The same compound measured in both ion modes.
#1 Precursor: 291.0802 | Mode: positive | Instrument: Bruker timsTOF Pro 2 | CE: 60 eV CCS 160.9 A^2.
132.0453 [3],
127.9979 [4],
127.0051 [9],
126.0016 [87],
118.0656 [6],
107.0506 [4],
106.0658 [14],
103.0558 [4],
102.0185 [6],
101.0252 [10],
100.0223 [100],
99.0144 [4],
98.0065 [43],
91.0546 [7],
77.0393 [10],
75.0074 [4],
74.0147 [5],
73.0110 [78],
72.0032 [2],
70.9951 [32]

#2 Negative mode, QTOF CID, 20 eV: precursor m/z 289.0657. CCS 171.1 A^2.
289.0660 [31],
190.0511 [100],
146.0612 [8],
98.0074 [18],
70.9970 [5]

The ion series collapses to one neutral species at 290.0729 from 291.0802 as [M+H]+; 290.0730 from 289.0657 as [M-H]-.
{"formula": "C14H14N2O3S", "fragments": "from the [M+H]+ precursor, 126.0016 C5H4NOS+; 106.0658 C7H8N+; 100.0223 C4H6NS+; 98.0065 C4H4NS+; 77.0393 C6H5+", "smiles": "Cc1ncsc1C(=O)Nc1ccc(CCC(=O)O)cc1"}
